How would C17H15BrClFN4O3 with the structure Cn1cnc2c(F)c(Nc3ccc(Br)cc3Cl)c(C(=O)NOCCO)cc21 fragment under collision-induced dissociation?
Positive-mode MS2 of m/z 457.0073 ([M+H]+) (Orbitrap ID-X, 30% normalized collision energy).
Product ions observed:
(165.070 m/z, 37) / (179.070 m/z, 10) / (180.058 m/z, 8) / (203.921 m/z, 19) / (301.043 m/z, 100) / (361.011 m/z, 29) / (379.966 m/z, 8) / (394.972 m/z, 41) / (457.009 m/z, 9)
